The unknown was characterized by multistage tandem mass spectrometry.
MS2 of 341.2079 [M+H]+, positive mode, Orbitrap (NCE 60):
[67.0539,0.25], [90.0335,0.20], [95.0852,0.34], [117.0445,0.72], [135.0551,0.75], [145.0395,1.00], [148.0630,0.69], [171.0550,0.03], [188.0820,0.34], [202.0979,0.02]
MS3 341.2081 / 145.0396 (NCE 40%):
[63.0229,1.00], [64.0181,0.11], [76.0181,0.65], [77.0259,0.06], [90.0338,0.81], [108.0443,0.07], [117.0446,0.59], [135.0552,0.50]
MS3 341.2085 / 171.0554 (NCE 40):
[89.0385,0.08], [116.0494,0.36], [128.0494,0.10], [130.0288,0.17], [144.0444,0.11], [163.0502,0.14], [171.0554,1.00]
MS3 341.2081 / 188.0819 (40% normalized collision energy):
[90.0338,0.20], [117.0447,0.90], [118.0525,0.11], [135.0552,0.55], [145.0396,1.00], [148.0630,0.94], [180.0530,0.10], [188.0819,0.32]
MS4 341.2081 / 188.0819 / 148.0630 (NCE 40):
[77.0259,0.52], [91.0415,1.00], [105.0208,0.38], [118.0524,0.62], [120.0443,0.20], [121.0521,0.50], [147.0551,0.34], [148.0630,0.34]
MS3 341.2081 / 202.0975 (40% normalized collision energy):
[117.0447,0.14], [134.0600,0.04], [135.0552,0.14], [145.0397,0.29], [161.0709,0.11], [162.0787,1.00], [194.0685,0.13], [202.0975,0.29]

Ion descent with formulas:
C18H25N6O+, minus C10H20N4 gives C8H5N2O+
C18H25N6O+, minus C8H18N4 gives C10H7N2O+
C18H25N6O+, minus C8H15N3 gives C10H10N3O+, minus C2H2N gives C8H8N2O+
C18H25N6O+, minus C7H13N3 gives C11H12N3O+
Predicted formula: C18H24N6O
Identity: 4-methyl-1-[5-(1H-1,2,3-triazol-1-yl)pyridine-3-carbonyl]-1,4-diazaspiro[5.5]undecane
Write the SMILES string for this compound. CN1CCN(C(=O)c2cncc(-n3ccnn3)c2)C2(CCCCC2)C1
